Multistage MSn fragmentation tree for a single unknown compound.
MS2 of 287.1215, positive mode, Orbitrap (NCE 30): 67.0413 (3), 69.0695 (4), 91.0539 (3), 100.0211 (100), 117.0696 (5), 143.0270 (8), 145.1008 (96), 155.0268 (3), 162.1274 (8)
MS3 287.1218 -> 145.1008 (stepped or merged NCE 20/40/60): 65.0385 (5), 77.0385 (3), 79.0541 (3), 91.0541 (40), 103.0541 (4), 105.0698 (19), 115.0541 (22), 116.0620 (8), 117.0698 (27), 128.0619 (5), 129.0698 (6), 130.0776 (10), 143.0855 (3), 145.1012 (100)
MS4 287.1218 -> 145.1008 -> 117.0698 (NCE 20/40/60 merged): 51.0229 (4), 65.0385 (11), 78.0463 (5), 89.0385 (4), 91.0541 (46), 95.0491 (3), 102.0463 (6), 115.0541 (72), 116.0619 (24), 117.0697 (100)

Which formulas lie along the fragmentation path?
C16H19N2OS+ -(C5H6N2OS)-> C11H13+ -(C2H4)-> C9H9+
ADDUCT: [M+H-H2O]+
FORMULA: C16H20N2O2S
SMILES: CC(O)(CCc1ccccc1)CNC(=O)Nc1cccs1
